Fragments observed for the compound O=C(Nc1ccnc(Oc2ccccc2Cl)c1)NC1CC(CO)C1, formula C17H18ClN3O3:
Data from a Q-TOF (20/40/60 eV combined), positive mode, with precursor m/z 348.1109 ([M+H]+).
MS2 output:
mz,intensity,formula
93.046,156,C5H5N2+
119.025,28,
185.072,181,
211.051,48,
221.049,999,C11H10ClN2O+
247.028,373,C12H8ClN2O2+
348.112,452,C17H19ClN3O3+
Collision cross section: 186.1
